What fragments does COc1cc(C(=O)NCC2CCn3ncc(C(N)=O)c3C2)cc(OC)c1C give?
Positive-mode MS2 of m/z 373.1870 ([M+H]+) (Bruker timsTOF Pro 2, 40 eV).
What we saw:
135.0925 <11%> C8H11N2+
151.0759 <10%> C9H11O2+
161.0716 <80%> C9H9N2O+
179.0719 <82%> C10H11O3+
284.1394 <6%> C16H18N3O2+
292.1087 <9%> C17H14N3O2+
294.1236 <7%> C17H16N3O2+
306.1243 <5%> C18H16N3O2+
307.1318 <8%> C18H17N3O2+
310.1203 <9%> C17H16N3O3+
312.1720 <11%> C18H22N3O2+
322.1202 <11%> C18H16N3O3+
323.1272 <48%> C18H17N3O3+
338.1506 <100%> C19H20N3O3+
339.1340 <7%> C19H19N2O4+
356.1609 <25%> C19H22N3O4+
Collision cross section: 188.9
